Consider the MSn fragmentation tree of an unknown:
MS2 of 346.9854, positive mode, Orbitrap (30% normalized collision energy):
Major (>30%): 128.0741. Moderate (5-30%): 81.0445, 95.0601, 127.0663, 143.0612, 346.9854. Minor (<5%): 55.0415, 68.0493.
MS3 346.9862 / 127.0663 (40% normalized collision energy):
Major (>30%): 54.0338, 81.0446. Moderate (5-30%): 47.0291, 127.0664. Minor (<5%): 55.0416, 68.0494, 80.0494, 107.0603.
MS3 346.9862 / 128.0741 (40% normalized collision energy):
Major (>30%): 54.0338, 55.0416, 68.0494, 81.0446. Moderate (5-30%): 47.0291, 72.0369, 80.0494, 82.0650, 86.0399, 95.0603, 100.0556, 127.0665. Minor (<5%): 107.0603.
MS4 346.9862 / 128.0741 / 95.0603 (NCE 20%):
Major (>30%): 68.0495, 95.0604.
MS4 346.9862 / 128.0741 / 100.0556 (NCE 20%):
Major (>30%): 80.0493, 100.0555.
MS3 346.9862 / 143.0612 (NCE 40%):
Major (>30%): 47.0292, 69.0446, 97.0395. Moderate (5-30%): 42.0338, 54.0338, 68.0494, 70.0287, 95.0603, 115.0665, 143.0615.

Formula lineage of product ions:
C12H13BrFN2O2S+, minus C6H5BrO2S gives C6H8FN2+
C12H13BrFN2O2S+, minus C6H4BrO2S gives C6H9FN2+, minus CH2F gives C5H7N2+
C12H13BrFN2O2S+, minus C6H4BrO2S gives C6H9FN2+, minus CH2N gives C5H7FN+
{"adduct": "[M+H]+", "formula": "C12H12BrFN2O2S", "smiles": "O=S(=O)(Cc1cnn(CCF)c1)c1ccccc1Br"}
